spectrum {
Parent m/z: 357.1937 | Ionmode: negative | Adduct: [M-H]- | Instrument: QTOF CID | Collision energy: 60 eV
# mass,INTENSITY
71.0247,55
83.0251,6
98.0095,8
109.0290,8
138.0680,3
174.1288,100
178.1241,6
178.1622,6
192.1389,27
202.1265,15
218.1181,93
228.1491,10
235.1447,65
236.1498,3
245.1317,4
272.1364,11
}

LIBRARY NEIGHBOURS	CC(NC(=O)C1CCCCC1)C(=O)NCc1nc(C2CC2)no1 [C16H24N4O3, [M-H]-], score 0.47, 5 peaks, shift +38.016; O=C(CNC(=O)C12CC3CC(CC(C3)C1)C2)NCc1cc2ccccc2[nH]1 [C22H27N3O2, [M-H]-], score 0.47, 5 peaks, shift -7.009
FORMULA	C19H26N4O3
PRECURSOR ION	C19H25N4O3-
FRAGMENTS	202.1265 C13H16NO-, 178.1622 C12H20N-, 178.1241 C11H16NO-, 83.0251 C3H3N2O-, 71.0247 C2H3N2O-
SMILES	O=C(CNC(=O)C12CC3CC(CC(C3)C1)C2)NCc1nc(C2CC2)no1
